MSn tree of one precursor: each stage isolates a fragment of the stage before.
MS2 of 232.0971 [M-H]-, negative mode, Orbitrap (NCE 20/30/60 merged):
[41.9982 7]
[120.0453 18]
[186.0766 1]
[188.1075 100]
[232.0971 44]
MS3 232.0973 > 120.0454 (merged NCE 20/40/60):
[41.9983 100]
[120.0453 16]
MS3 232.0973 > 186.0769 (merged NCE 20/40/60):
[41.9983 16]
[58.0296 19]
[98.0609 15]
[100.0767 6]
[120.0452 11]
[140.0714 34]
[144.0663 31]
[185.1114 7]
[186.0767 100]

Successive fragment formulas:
C13H14NO3- -(C6H8O2)-> C7H6NO-
{"formula": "C13H15NO3", "name": "1-Benzoylpiperidine-3-carboxylic acid", "smiles": "O=C(O)C1CCCN(C(=O)c2ccccc2)C1"}
